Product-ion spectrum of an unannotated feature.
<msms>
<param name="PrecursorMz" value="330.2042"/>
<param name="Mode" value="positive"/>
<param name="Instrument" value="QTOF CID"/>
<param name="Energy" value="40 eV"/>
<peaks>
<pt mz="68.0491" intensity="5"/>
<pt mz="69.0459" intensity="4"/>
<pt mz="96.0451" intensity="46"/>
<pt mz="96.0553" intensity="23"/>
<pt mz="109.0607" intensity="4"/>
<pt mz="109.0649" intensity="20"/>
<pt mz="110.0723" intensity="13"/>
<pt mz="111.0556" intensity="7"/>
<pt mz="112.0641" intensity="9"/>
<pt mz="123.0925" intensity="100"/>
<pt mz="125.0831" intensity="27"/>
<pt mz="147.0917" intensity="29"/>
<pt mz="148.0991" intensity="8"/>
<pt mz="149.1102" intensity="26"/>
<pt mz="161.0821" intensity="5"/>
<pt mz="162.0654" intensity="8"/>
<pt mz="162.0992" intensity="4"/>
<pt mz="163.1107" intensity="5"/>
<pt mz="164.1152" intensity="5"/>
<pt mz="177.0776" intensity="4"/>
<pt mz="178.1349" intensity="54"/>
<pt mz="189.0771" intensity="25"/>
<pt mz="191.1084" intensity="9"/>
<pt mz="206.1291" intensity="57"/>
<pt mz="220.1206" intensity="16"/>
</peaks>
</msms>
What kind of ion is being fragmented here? [M+H]+. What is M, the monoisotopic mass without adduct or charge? 329.1964. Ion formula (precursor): C16H24N7O+. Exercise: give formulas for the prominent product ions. 206.1291 C11H16N3O+, 178.1349 C10H16N3+, 123.0925 C7H11N2+. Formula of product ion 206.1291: C11H16N3O+. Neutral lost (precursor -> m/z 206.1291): C5H8N4. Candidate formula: C16H23N7O. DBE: 9. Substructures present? lactam; secondary amine; pyrazole; pyrimidine. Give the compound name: (4R,5S)-4-{[(4-aminopyrimidin-2-yl)methyl]amino}-1-methyl-5-(1,3,5-trimethyl-1H-pyrazol-4-yl)pyrrolidin-2-one. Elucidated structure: Cc1nn(C)c(C)c1C1C(NCc2nccc(N)n2)CC(=O)N1C.
